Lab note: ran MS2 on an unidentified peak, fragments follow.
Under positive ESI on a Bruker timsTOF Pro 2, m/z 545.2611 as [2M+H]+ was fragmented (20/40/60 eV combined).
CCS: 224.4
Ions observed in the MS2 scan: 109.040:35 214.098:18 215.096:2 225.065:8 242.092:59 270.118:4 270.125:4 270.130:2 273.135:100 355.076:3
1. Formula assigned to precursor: C28H33N8O4+
2. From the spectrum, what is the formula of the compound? C14H16N4O2
3. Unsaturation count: 9
4. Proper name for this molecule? 1-methyl-N-{4-[(methylcarbamoyl)methyl]phenyl}-1H-pyrazole-4-carboxamide
5. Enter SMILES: CNC(=O)Cc1ccc(NC(=O)c2cnn(C)c2)cc1
